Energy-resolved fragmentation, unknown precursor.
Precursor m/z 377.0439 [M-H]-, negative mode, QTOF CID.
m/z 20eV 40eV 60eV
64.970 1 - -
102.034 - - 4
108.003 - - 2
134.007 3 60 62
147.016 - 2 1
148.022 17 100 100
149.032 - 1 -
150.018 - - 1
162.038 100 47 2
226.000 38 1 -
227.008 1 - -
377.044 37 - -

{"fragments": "226.000 C9H8NO2S2-; 148.022 C8H6NS-; 134.007 C7H4NS-", "formula": "C17H15FN2O3S2", "smiles": "O=C(CS(=O)(=O)Cc1nc2ccccc2s1)NCc1ccc(F)cc1"}
